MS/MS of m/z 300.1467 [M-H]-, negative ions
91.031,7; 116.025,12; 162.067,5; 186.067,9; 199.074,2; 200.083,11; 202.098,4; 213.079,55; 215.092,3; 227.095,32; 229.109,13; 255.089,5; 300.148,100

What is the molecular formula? C15H19N5O2. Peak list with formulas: 255.089 C13H11N4O2-; 229.109 C12H13N4O-; 227.095 C12H11N4O-; 213.079 C11H9N4O-; 200.083 C11H10N3O-; 186.067 C10H8N3O-; 162.067 C8H8N3O-; 91.031 C5H3N2-. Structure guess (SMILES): c1(NCC(=O)NCC)ccc(-c2nc(C)c(C)c(=O)[nH]2)cn1. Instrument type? Bruker timsTOF Pro 2. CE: stepped 20/40/60 eV. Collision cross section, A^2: 181.8.
